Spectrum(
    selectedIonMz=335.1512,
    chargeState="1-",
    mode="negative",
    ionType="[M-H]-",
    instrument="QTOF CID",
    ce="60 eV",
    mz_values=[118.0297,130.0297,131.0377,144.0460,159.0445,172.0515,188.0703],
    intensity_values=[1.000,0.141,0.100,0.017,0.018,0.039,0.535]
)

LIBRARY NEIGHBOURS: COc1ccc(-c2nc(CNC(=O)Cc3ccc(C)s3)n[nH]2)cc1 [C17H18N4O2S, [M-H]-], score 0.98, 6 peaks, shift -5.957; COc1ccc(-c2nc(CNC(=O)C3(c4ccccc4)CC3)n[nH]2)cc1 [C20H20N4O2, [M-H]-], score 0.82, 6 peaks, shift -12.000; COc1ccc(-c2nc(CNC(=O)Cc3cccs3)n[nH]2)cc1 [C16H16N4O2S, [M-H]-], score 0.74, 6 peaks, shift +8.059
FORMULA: C19H20N4O2
PRECURSOR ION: C19H19N4O2-
FRAGMENTS: 172.0515 C9H6N3O-, 130.0297 C8H4NO-
SMILES: COc1ccc(-c2nc(CNC(=O)Cc3ccccc3C)n[nH]2)cc1
